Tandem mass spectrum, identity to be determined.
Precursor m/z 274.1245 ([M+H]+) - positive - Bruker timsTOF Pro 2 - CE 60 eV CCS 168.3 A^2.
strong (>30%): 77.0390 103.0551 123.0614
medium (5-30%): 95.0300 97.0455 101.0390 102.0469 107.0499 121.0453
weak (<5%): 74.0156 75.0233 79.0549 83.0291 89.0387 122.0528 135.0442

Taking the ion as [M+H]+, the neutral mass is 274.1245 - 1.0073 = 273.1172 Da.
21 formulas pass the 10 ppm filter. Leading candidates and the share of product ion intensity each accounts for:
C9H16FN7S +0.1 ppm, 100%
C13H17F2NO3 -1.6 ppm, 97%
C16H16FNO2 +2.6 ppm, 100%
C11H17ClFN5 +5.8 ppm, 97%
C9H13F2N7O +8.3 ppm, 100%
In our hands C16H16FNO2 and C9H16FN7S covered the product ions equally; we went with C16H16FNO2 (+2.6 ppm, RDBE 9).
Reading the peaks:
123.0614 C8H8F+, loss of C8H9NO2
121.0453 C8H6F+, loss of C8H11NO2
102.0469 C8H6+, loss of C8H11FNO2
101.0390 C8H5+, loss of C8H12FNO2
97.0455 C6H6F+, loss of C10H11NO2
95.0300 C6H4F+, loss of C10H13NO2
77.0390 C6H5+, loss of C10H12FNO2; phenyl
75.0233 C6H3+, loss of C10H14FNO2
Which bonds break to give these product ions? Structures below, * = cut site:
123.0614 *Cc1cc(C)ccc1F
121.0453 *Cc1cc(C)ccc1F
102.0469 *Cc1cc(C)ccc1*
101.0390 *Cc1cc(C)ccc1*
Assigned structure Cc1ccc(F)c(CNCc2ccc(C(=O)O)cc2)c1; molecular formula C16H16FNO2.
